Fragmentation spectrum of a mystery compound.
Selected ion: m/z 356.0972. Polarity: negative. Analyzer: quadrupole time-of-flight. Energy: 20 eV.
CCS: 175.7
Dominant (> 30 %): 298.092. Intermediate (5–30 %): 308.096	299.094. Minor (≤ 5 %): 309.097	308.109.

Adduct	[M-H]-
Formula	C16H20FNO5S
Smiles	O=C(O)COc1ccc(S(=O)(=O)N2CCCC(C3CC3)C2)cc1F
